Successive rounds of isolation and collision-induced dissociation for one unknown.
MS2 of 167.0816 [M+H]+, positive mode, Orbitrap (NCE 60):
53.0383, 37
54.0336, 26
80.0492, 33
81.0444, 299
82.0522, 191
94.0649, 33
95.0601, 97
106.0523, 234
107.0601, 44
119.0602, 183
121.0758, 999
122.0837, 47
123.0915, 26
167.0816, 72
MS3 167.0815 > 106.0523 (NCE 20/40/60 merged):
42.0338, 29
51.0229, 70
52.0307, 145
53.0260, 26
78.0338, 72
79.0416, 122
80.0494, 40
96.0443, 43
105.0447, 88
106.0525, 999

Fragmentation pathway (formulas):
C8H11N2O2+ -(C2H5O2)-> C6H6N2+
Proposed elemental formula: C8H10N2O2
2D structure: O=C(O)C1CCn2ccnc2C1
